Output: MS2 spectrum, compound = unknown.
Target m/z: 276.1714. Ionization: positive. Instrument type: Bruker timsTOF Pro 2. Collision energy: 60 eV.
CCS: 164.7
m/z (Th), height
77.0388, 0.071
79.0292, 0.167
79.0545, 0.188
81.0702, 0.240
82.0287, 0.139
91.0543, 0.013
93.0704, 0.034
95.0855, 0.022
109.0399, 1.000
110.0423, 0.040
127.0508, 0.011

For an [M+H]+ ion, the uncharged species has mass 276.1714 - 1.0073 = 275.1641 Da.
Formula: C15H21N3O2, +2.7 ppm, RDBE 7 (one of 9 candidates at 10 ppm).
Consistent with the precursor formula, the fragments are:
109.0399 C5H5N2O+, loss of C10H17NO
81.0702 C6H9+, loss of C9H13N3O2
79.0545 C6H7+, loss of C9H15N3O2
79.0292 C4H3N2+, loss of C11H19NO2
77.0388 C6H5+, loss of C9H17N3O2
Cleaved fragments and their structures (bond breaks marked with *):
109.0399 *c1cncc(OC)n1
79.0292 *c1cncc(*)n1
The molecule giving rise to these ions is COc1cncc(C(=O)N2CC3(CCC3)C2C(C)C)n1 (C15H21N3O2).
